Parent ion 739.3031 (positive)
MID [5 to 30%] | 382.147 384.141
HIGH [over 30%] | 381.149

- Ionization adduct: [2M+Na]+
- Monoisotopic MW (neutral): 358.1560
- Neutral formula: C19H23ClN4O
- Inferred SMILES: O=C(NCc1ccn(C2CCCC2)n1)NC1CCc2c(Cl)cccc21
- Instrument: Bruker timsTOF Pro 2
- Collision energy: 60 eV
- CCS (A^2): 260.2
